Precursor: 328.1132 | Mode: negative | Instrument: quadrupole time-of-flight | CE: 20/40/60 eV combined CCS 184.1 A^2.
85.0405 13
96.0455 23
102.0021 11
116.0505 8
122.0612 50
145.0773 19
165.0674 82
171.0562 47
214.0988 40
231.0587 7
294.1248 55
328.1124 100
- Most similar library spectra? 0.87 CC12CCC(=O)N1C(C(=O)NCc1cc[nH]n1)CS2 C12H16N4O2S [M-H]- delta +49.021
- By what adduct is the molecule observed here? [M-H]-
- Formula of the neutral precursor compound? C17H19N3O2S
- Label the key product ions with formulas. 294.1248 C17H16N3O2-; 165.0674 C8H9N2O2-; 122.0612 C7H8NO-
- Molecular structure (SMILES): CC12CCC(=O)N1C(C(=O)NCc1cc3ccccc3[nH]1)CS2
